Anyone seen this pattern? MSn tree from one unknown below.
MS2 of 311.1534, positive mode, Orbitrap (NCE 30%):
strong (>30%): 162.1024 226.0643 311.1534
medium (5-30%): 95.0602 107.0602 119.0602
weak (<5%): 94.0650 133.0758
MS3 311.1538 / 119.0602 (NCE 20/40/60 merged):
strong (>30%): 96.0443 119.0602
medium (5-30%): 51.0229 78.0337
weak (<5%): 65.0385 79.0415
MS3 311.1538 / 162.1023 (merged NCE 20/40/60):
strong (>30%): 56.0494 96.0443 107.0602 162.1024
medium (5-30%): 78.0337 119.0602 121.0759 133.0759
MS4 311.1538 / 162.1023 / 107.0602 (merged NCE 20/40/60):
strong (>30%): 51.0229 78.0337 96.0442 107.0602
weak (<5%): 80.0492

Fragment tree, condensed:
C14H23N4O2S+, minus C7H16N2O2S gives C7H7N2+
C14H23N4O2S+, minus C5H11NO2S gives C9H12N3+, minus C3H5N gives C6H7N2+
Adduct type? [M+H]+
Provide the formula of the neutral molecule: C14H22N4O2S
Structure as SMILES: C1CN(c2ccccn2)CCN1S(=O)(=O)N1CCCCC1
